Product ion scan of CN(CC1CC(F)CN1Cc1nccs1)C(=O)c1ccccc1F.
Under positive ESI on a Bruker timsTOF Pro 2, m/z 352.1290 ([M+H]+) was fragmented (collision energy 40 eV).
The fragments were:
[
- 80.050   77
- 81.057   40
- 86.006   66
- 94.065   697
- 95.030   37
- 98.006   385
- 100.002   22
- 112.022   101
- 114.072   737
- 116.087   28
- 123.024   1000
- 136.056   179
- 166.067   33
- 179.065   63
- 180.083   23
- 199.070   295
- 224.089   435
- 238.106   38
- 247.125   62
- 267.131   227
]
Ion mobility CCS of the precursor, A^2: 174.6
